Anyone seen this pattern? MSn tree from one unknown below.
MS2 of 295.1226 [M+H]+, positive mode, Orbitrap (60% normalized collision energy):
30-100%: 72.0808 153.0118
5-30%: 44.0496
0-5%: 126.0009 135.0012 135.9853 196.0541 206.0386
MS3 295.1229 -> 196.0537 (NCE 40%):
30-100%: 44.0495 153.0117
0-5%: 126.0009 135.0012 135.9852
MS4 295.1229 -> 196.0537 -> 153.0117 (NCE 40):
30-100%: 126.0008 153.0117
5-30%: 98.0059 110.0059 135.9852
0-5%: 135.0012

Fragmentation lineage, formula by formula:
C13H19N4O2S+ -(C5H9NO)-> C8H10N3OS+ -(C2H5N)-> C6H5N2OS+
{"formula": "C13H18N4O2S", "smiles": "CCCC(N)C(=O)N(C)Cc1nc(=O)c2sccc2[nH]1"}
